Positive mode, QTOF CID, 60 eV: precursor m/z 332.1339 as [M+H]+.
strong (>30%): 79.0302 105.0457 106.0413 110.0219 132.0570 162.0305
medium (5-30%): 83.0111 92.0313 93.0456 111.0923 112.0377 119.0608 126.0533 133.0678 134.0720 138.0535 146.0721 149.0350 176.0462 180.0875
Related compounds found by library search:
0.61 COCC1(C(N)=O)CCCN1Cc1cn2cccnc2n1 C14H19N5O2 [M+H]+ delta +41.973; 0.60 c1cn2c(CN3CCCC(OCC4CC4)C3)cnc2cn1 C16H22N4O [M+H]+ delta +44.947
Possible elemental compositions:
C13H16F3N5O2 (+3.1 ppm), C13H25ClF2NO2P (-4.0 ppm), C10H17N7O6 (+7.8 ppm), C8H14F5N9 (-7.9 ppm), C18H16F3N3 (-9.1 ppm); 53 CHNOPSFCl formulas within 10 ppm
Give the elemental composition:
C13H16F3N5O2
In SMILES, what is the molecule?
NC(=O)c1nccnc1C(=O)N1CCCN(CC(F)(F)F)CC1
